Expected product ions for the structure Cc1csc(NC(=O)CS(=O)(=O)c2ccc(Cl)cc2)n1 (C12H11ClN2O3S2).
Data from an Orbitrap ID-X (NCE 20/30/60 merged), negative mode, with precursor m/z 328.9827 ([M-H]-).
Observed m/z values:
abundant [above 30% of base peak] | 188.977
less abundant [5-30%] | 63.962 [O2S-]; 78.985 [CH3O2S-]; 125.016; 214.957 [C8H4ClO3S-]; 328.982 [C12H10ClN2O3S2-]
low abundance [below 5%] | 126.995; 166.990
